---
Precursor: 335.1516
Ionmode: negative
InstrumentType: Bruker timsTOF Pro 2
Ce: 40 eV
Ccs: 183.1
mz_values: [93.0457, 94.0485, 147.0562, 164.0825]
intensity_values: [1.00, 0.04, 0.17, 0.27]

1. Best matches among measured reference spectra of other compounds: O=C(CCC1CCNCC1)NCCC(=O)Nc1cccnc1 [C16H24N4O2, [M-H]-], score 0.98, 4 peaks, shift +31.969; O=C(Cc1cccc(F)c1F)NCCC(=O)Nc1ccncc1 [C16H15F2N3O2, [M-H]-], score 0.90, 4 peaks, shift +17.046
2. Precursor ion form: [M-H]-
3. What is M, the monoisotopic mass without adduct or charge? 336.1586
4. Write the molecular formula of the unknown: C19H20N4O2
5. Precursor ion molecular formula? C19H19N4O2-
6. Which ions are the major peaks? 164.0825 C8H10N3O-; 147.0562 C8H7N2O-; 93.0457 C5H5N2-
7. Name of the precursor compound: 3-[2-(3-methyl-1H-indol-1-yl)acetamido]-N-(pyridin-4-yl)propanamide
8. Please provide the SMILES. Cc1cn(CC(=O)NCCC(=O)Nc2ccncc2)c2ccccc12
